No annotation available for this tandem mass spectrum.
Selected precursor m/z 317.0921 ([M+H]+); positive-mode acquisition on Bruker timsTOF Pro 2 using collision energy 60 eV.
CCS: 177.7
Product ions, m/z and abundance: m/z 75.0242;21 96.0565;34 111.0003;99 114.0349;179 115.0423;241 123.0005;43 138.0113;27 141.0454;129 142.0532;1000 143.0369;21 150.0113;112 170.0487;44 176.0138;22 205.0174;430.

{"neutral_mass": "316.0839", "fragments": "205.0174 C10H6ClN2O+, 142.0532 C9H6N2+, 141.0454 C9H5N2+, 111.0003 C6H4Cl+, 96.0565 C4H6N3+", "formula": "C14H13ClN6O", "rdbe": "11", "groups": "amide, benzene ring, pyrazole, aryl chloride", "smiles": "Cn1cnnc1CNC(=O)c1ccn(-c2ccccc2Cl)n1"}
